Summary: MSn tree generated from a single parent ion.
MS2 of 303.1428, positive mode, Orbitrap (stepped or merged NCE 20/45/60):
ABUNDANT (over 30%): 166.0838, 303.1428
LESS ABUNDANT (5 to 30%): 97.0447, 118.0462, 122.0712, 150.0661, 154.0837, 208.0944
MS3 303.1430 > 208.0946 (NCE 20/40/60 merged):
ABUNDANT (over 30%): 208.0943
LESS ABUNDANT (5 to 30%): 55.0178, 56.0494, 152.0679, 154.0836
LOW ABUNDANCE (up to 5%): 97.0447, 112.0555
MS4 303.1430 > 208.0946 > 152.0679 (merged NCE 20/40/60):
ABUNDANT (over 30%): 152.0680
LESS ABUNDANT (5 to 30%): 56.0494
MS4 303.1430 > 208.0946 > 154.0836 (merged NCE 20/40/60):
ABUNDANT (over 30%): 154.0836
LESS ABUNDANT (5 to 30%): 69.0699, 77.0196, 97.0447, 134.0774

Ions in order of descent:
C13H18F3N4O+ -(C4H5N3)-> C9H13F3NO+ -(C3H4O)-> C6H9F3N+
C13H18F3N4O+ -(C4H5N3)-> C9H13F3NO+ -(C3H2O)-> C6H11F3N+
- Which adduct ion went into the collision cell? [M+H]+
- Determine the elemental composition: C13H17F3N4O
- Best-matching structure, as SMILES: O=C(C1CCc2nncn2C1)N1CCC(C(F)(F)F)CC1
